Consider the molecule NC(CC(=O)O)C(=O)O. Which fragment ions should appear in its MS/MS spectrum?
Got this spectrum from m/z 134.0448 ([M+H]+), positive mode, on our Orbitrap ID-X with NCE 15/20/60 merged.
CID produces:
74.0234:100[C2H4NO2+] 88.0391:71[C3H6NO2+] 43.0178:26[C2H3O+] 46.0286:23[CH4NO+] 134.0447:13[C4H8NO4+] 116.0340:12[C4H6NO3+]
